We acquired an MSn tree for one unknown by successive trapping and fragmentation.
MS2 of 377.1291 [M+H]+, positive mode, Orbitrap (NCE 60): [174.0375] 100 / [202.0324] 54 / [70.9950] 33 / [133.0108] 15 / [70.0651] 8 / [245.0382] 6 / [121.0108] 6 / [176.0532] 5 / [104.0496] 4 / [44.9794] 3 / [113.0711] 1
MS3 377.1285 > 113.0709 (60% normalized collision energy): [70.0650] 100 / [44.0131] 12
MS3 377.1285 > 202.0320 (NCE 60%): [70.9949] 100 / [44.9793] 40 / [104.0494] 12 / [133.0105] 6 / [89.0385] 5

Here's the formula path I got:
C17H21N4O4S+ -(C12H12N2O3S)-> C5H9N2O+
C17H21N4O4S+ -(C6H13N3O3)-> C11H8NOS+
- Elemental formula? C17H20N4O4S
- Proposed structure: Cc1nc(-c2ccccc2)sc1C(=O)NC(CCCNC(N)=O)C(=O)O
- Compound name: EiM08-03954
